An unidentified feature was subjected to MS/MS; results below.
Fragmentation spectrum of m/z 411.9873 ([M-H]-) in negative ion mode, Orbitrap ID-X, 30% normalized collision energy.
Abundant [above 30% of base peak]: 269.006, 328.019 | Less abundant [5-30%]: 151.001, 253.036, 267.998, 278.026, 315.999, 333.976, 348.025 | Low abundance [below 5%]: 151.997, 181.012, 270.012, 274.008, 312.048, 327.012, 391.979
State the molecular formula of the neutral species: C17H13ClFNO4S2
Please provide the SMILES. Clc1cc(NS(=O)(=O)c2c(C(=O)OC)sc3cccc(F)c23)ccc1C
